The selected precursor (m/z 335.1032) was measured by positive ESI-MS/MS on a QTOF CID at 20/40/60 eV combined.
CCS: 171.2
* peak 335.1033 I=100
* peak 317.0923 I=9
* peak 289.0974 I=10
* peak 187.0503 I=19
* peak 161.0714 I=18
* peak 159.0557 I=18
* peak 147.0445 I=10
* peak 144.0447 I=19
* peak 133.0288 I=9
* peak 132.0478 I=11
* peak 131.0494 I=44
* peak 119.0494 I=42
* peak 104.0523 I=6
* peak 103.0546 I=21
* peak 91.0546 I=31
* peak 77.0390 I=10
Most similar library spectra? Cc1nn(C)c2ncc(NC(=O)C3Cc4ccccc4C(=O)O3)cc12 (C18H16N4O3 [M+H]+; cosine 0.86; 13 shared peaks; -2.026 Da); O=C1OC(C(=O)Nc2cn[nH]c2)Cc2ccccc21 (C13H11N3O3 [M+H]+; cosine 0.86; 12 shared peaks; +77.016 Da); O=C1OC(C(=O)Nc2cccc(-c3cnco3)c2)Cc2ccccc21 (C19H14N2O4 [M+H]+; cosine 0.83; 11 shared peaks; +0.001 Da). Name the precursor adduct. [M+H]+. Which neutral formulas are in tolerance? C9H18ClF3N6S (+1.5 ppm), C19H14N2O4 (+1.7 ppm), C11H19ClN6O2S (-5.8 ppm); 88 CHNOPSFCl formulas within 10 ppm. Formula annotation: C19H14N2O4. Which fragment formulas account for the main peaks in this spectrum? 131.0494 C9H7O+; 119.0494 C8H7O+; 91.0546 C7H7+. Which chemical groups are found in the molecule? lactone, amide, benzene ring. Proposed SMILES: O1C(=O)c2ccccc2CC1C(=O)Nc1cccc(-c2ncco2)c1. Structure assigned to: N-[3-(1,3-oxazol-2-yl)phenyl]-1-oxo-3,4-dihydro-1H-2-benzopyran-3-carboxamide.
